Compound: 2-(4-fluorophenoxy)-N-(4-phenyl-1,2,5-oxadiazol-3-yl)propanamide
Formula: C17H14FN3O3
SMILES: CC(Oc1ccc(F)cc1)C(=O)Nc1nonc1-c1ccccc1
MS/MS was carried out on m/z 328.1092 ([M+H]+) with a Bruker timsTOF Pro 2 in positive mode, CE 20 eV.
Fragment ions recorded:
| m/z | rel. int. |
|---|---|
| 111.0608 | 4 |
| 120.0448 | 10 |
| 139.0560 | 100 |
| 145.0400 | 3 |
| 162.0669 | 5 |
| 167.0502 | 3 |
| 171.0560 | 8 |
| 187.0867 | 4 |
| 188.0825 | 33 |
| 216.0772 | 6 |
| 217.0834 | 4 |
| 328.1093 | 5 |
